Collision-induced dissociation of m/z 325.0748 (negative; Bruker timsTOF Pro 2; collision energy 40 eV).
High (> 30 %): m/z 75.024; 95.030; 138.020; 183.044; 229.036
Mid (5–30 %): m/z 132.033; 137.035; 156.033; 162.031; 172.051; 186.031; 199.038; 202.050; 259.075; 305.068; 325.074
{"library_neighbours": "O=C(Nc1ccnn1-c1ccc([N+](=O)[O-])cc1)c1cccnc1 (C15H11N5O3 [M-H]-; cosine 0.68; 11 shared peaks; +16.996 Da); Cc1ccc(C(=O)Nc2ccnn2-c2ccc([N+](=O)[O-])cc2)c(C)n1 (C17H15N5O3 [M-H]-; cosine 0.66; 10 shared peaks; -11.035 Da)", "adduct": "[M-H]-", "candidate_formulas": "C11H14F4N4OS (-1.1 ppm), C16H11FN4O3 (+1.7 ppm), C15H16ClFN2O3 (-3.9 ppm), C11H12ClFN8O (+4.3 ppm), C11H20ClN2O5P (+6.9 ppm); 81 CHNOPSFCl formulas within 10 ppm", "formula": "C16H11FN4O3", "smiles": "O=C(Nc1ccnn1-c1ccc([N+](=O)[O-])cc1)c1ccccc1F"}
